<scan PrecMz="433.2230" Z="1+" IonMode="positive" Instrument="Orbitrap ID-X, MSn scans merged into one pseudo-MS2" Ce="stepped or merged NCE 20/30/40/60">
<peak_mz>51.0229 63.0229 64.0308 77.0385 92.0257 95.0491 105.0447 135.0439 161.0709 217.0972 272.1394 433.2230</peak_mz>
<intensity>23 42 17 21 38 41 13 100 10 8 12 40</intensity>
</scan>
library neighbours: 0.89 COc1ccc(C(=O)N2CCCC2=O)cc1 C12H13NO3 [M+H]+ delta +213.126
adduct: [M+H]+
formula: C25H28N4O3
fragments: 135.0439 C8H7O2+; 95.0491 C6H7O+; 92.0257 C6H4O+; 63.0229 C5H3+; 51.0229 C4H3+
smiles: O=C(c1cc(-c2ccc(C)cc2C)n[nH]1)N1CCC(NC(=O)c2ccccc2OC)CC1
